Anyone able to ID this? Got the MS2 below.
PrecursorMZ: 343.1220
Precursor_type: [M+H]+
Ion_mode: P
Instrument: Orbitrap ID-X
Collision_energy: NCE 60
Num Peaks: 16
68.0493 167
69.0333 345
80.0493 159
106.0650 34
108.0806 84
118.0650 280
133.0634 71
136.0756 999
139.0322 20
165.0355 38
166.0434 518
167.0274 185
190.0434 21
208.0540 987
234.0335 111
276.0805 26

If [M+H]+ is correct, the neutral compound is 343.1220 - 1.0073 = 342.1147 Da.
A 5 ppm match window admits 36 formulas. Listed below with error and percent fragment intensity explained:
C17H18N4O2S -0.9 ppm, 99%
C14H16F2N4O4 +2.2 ppm, 92%
C10H15FN10OS +3.6 ppm, 97%
C14H19FN4O3S -4.3 ppm, 97%
m/z 234.0335 -> C10H8N3O2S+ (from C17H18N4O2S); no match within C10H15FN10OS.
Fragment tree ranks C17H18N4O2S first (-0.9 ppm, RDBE 11).
The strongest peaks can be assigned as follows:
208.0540 C9H10N3OS+, loss of C8H9NO
166.0434 C7H8N3S+, loss of C10H11NO2
136.0756 C8H10NO+, loss of C9H9N3OS
118.0650 C8H8N+, loss of C9H11N3O2S
69.0333 C4H5O+, loss of C13H14N4OS
Substructure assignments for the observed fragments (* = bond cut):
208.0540 *Nc1nc2ccc(NC(C)=O)cc2s1
166.0434 *Nc1ccc2nc(N*)sc2c1
136.0756 *C(=O)CCCn1cccc1
69.0333 *CCCC(*)=O
The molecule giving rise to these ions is CC(=O)Nc1ccc2nc(NC(=O)CCCn3cccc3)sc2c1 (C17H18N4O2S).
